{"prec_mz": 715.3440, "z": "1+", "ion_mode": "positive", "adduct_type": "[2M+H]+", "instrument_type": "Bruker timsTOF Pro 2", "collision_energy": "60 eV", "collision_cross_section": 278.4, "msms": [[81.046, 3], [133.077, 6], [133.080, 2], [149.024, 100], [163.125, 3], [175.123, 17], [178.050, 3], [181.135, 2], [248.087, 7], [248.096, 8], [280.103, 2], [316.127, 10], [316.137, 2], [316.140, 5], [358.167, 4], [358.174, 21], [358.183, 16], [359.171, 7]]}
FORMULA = C19H23N3O4
SMILES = CC(C)n1cc(C2CN(C(=O)c3cccc4c3OCO4)CC2CO)cn1
